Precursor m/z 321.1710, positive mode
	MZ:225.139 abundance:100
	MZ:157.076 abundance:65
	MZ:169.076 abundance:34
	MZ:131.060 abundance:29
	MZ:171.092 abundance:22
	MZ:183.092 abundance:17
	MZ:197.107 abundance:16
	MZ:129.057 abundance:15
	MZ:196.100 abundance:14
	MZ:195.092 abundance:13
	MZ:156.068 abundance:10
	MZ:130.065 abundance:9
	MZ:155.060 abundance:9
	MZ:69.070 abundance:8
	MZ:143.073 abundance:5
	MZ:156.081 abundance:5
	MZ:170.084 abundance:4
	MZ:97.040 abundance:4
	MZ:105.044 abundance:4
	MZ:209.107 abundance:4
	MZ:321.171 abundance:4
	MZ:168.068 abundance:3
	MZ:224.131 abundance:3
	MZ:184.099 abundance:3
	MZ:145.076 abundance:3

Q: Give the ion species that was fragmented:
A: [M+H]+
Q: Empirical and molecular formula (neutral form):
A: C19H20N4O
Q: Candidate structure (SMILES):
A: c1ccc2c(N3CCC(COc4cnccn4)CC3)ccnc2c1
Q: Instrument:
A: Orbitrap ID-X
Q: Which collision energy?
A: NCE 60%
